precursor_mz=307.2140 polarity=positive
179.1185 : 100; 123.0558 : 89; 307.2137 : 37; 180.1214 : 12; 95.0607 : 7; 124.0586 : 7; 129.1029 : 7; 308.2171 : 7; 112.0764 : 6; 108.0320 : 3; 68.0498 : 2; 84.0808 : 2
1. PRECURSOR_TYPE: [M+H]+
2. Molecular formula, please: C16H26N4O2
3. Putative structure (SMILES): c1(C(=O)N2CC(C)C(C(N)=O)C2)cnn(CC(C)C)c1CC
4. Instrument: Bruker timsTOF Pro 2
5. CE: 20/40/60 eV combined
6. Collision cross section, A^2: 175.9
